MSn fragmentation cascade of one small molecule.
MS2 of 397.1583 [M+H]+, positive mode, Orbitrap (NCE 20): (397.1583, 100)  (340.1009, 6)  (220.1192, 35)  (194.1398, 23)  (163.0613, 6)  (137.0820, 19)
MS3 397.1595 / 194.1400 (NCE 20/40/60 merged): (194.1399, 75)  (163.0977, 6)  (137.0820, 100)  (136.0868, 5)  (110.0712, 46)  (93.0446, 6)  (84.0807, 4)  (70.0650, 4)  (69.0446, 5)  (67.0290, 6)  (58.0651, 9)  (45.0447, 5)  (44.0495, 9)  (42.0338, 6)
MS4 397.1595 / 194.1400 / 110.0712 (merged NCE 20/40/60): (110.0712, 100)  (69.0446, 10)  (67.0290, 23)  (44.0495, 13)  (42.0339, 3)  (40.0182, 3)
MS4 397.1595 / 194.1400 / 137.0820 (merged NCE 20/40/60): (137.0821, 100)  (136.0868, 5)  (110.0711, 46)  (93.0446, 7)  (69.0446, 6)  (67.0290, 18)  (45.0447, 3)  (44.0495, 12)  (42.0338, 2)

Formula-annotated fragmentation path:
C17H20F3N6O2+, minus C8H4F3NO2 gives C9H16N5+, minus C3H7N gives C6H9N4+
{"formula": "C17H19F3N6O2", "smiles": "CN1CCN(c2cc(NC(=O)Nc3ccc(OC(F)(F)F)cc3)ncn2)CC1"}
